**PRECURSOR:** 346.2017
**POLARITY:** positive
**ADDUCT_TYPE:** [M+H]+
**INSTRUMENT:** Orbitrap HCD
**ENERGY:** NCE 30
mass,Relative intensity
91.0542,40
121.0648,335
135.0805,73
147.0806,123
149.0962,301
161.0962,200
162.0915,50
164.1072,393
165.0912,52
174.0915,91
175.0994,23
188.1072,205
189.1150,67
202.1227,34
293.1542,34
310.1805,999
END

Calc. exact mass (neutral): 345.1940. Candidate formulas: C20H27NO4 (+1.2 ppm), C15H30F3NO2S (-1.5 ppm), C17H28FNO5 (-2.1 ppm), C15H28ClN5O2 (+3.7 ppm); 15 CHNOPSFCl formulas within 5 ppm. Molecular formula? C20H27NO4. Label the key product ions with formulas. 310.1805 C20H24NO2+; 188.1072 C12H14NO+; 174.0915 C11H12NO+; 164.1072 C10H14NO+; 161.0962 C11H13O+; 149.0962 C10H13O+; 147.0806 C10H11O+; 121.0648 C8H9O+. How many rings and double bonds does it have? 8. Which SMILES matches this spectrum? c1cc(OC)ccc1C(O)C(C)NC(C)C(O)c1ccc(OC)cc1.
